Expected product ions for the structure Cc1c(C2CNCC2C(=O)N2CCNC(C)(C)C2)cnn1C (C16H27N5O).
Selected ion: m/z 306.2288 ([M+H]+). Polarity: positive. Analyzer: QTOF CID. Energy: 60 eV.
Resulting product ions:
1) peak 72.0804 I=5
2) peak 80.0495 I=6
3) peak 94.0652 I=10
4) peak 95.0606 I=5
5) peak 98.0966 I=7
6) peak 107.0614 I=8
7) peak 109.0763 I=100
8) peak 121.0767 I=19
9) peak 123.0923 I=32
10) peak 135.0922 I=13
11) peak 138.1031 I=17
12) peak 150.1026 I=10
CCS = 177.6
